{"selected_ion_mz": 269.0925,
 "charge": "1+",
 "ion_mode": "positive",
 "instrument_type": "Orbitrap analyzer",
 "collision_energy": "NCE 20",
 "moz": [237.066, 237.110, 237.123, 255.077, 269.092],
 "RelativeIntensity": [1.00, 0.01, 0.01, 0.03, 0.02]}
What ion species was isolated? [M+H]+. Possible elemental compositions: C8H18ClN4O2P (-1.4 ppm), C15H12N2O3 (+1.6 ppm), C13H17O4P (-4.6 ppm), C11H16F3O2P (+4.6 ppm), C10H13ClN6O (+4.8 ppm); 15 CHNOPSFCl formulas within 5 ppm. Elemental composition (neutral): C15H12N2O3. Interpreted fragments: 237.066 C14H9N2O2+. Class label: Organoheterocyclic compounds > Isoquinolines and derivatives > Isoquinolones and derivatives. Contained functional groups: ester; methoxy; benzene ring; pyridine. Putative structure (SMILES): c1c[nH]c(-c2c(C(=O)OC)[nH]c(=O)c3ccccc23)c1.
